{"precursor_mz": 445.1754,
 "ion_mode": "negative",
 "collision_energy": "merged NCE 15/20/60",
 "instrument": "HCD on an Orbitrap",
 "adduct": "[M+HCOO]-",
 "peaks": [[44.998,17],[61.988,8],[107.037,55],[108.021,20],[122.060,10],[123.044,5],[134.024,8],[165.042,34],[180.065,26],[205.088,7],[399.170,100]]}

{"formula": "C25H24N2O3", "smiles": "COc1ccc(OCC(=O)NCC(c2ccccc2)c2c[nH]c3ccccc23)cc1"}
